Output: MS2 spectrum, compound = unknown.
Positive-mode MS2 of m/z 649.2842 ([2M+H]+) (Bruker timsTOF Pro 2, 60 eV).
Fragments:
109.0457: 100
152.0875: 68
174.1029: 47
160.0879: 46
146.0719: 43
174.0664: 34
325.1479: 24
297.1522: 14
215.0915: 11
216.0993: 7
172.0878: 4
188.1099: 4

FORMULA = C18H17FN4O
SMILES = Cc1ccnc(N2CCN(Cc3cccc(F)c3)C(=O)C2)c1C#N
NAME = 2-{4-[(3-fluorophenyl)methyl]-3-oxopiperazin-1-yl}-4-methylpyridine-3-carbonitrile
